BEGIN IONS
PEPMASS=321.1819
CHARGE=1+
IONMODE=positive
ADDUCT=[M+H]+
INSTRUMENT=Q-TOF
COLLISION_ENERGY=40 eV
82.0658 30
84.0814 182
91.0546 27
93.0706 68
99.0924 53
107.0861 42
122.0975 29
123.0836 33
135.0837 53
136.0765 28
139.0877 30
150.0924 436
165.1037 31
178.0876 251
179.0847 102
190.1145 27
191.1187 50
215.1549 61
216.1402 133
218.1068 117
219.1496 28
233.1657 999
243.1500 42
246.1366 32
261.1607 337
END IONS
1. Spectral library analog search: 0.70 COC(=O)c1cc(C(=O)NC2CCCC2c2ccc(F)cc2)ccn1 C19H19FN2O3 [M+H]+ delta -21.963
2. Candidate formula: C17H24N2O4
3. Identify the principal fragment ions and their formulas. 261.1607 C15H21N2O2+; 233.1657 C14H21N2O+; 150.0924 C9H12NO+
4. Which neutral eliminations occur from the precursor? C2H4O2 (acetic acid) to 261.1607
5. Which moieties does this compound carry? carboxylic acid, amide, piperidine
6. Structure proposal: CC1(C)CCc2onc(C(=O)N3CCCCC3CC(=O)O)c2C1
